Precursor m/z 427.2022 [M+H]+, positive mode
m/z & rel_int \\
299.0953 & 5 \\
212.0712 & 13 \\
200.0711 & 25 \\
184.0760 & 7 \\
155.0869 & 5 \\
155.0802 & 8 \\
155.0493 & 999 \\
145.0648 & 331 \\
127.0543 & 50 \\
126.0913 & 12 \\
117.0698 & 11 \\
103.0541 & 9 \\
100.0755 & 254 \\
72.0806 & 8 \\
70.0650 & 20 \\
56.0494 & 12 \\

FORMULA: C27H26N2O3
DIAGNOSTIC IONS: 100.0755 = methylene-morpholinium
RDBE: 16
SMILES: Cc1c(C(=O)c2cccc3ccccc23)c2cccc3c2n1C(CN1CCOCC1)CO3
INSTRUMENT: Orbitrap ID-X
COLLISION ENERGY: NCE 60
